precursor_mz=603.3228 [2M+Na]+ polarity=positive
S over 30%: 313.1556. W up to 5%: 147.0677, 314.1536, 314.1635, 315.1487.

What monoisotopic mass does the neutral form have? 290.1664. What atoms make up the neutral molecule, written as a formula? C13H26N2O3S. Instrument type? Bruker timsTOF Pro 2. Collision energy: 40 eV. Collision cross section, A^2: 234.3.
